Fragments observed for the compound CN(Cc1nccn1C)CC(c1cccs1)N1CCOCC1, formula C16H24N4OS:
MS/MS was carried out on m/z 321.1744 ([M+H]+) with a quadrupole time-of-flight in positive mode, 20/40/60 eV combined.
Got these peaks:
ions:
- [95.061, 999]
- [234.107, 779]
- [191.065, 79]
- [321.174, 78]
- [139.046, 74]
- [152.054, 59]
- [236.104, 48]
- [196.080, 38]
- [203.064, 31]
- [97.012, 29]
- [83.061, 25]
- [177.049, 24]
